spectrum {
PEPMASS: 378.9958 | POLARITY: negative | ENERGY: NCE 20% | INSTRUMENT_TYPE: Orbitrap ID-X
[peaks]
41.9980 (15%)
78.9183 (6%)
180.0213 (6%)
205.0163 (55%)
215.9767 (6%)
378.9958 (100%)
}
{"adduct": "[M-H]-", "formula": "C15H14BrClN4O", "diagnostic_ions": "78.9183 = bromide, 41.9980 = cyanate", "smiles": "Cc1c(Br)c(C(=O)NCc2cc3cc(Cl)ccc3[nH]2)nn1C"}
